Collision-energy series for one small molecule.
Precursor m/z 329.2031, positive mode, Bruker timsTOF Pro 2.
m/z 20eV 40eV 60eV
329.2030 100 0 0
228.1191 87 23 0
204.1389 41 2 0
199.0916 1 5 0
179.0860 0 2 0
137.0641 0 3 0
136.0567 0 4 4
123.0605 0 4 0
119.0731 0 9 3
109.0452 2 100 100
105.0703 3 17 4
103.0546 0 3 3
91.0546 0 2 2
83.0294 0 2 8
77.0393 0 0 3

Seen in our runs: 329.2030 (C20H26FN2O+) tops the low-energy scan, 109.0452 (C7H6F+) tops the high-energy scan.
{"adduct": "[M+H]+", "formula": "C20H25FN2O", "smiles": "OC1CCN(Cc2ccc(CNCc3ccccc3F)cc2)CC1"}
